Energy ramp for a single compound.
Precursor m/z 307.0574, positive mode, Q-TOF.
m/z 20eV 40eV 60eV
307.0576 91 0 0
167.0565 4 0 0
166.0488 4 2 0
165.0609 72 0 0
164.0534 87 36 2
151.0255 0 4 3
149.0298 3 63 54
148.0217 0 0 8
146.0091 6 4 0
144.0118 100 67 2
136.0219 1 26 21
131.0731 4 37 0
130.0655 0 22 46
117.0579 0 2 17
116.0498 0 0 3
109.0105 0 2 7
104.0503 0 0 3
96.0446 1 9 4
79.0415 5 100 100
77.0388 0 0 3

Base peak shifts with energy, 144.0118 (C5H6NO2S+) first, then 79.0415 (C5H5N+) at the top of the ramp.
Q: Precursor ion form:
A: [M+H]+
Q: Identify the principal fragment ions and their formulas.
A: 165.0609 C9H11NS+, 164.0534 C9H10NS+, 149.0298 C8H7NS+, 144.0118 C5H6NO2S+, 136.0219 C7H6NS+, 131.0731 C9H9N+, 130.0655 C9H8N+, 79.0415 C5H5N+
Q: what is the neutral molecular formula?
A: C14H14N2O2S2
Q: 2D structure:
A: CC1CN(S(=O)(=O)c2cccnc2)c2ccccc2S1
